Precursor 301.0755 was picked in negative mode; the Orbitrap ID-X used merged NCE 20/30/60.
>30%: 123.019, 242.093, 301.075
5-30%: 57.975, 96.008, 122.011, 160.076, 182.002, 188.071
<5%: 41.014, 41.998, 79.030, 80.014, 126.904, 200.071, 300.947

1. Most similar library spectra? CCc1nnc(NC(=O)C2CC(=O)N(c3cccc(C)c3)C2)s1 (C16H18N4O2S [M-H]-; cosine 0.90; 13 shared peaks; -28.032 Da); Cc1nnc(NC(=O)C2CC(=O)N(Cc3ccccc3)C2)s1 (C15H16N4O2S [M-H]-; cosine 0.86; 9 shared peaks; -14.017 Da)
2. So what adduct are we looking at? [M-H]-
3. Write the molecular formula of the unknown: C14H14N4O2S
4. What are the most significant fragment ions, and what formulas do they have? 188.071 C11H10NO2-, 182.002 C6H4N3O2S-, 160.076 C10H10NO-, 123.019 C5H3N2O2-, 96.008 C4H2NO2-
5. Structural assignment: Cc1ccc(N2CC(C(=O)Nc3nncs3)CC2=O)cc1
